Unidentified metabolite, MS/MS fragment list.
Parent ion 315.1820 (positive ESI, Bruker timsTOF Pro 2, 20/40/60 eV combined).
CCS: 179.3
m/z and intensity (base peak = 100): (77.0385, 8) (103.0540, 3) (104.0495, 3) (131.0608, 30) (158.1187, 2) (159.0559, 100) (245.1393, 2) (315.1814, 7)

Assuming [M+H]+, subtracting the adduct gives 315.1820 - 1.0073 = 314.1747 Da for the neutral.
formula_candidates=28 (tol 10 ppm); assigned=C17H22N4O2; error=+1.4 ppm; rdbe=9
Annotated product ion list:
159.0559 C9H7N2O+, loss of C8H16N2O
131.0608 C8H7N2+, loss of C9H16N2O2
104.0495 C7H6N+, loss of C10H17N3O2
77.0385 C6H5+, loss of C11H18N4O2; phenyl
These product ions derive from Cc1c(C(=O)NC2CCN(C(=O)C(C)C)C2)ccc2[nH]ncc12, molecular formula C17H22N4O2.
